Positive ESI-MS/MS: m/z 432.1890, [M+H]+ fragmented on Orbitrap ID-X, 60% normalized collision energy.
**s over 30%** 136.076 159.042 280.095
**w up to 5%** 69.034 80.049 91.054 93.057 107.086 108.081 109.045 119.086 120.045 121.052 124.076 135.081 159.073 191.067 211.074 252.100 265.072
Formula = C23H24F3N3O2
Precursor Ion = C23H25F3N3O2+
Rdbe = 12
Name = DM-01
Smiles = Cc1cc(C)c(CNC(=O)c2c(C)cn(Cc3ccc(C(F)(F)F)cc3)c2C)c(=O)[nH]1
